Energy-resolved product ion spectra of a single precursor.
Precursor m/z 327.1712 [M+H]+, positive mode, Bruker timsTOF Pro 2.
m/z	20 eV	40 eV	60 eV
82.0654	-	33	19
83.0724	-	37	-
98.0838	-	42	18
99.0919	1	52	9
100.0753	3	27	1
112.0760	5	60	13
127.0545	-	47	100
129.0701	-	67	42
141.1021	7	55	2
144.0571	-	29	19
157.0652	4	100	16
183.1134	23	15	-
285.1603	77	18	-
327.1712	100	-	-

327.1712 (C19H23N2O3+) rules the low-energy spectrum, and 127.0545 (C10H7+) rules the high-energy one.
1. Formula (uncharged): C19H22N2O3
2. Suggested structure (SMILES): CC(=O)N1CCCN(C(=O)COc2ccc3ccccc3c2)CC1
3. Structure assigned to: 1-(4-acetyl-1,4-diazepan-1-yl)-2-(naphthalen-2-yloxy)ethan-1-one
